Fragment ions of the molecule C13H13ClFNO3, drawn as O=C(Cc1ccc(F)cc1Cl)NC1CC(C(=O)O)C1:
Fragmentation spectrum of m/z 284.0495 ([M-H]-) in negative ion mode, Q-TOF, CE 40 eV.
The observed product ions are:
<pre>
MZ=114.057|INT=100 (C5H8NO2-)
MZ=168.986|INT=12 (C8H3ClFO-)
MZ=143.006|INT=8 (C7H5ClF-)
</pre>
